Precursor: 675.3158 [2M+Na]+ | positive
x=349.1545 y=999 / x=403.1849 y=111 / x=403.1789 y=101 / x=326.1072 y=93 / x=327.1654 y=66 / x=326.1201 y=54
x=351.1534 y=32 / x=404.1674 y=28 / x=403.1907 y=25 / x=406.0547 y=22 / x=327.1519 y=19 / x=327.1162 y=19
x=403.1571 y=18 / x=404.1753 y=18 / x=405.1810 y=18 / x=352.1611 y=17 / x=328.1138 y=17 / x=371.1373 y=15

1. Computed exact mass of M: 326.1630
2. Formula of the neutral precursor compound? C19H22N2O3
3. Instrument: Bruker timsTOF Pro 2
4. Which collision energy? 20 eV
5. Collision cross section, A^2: 252.8
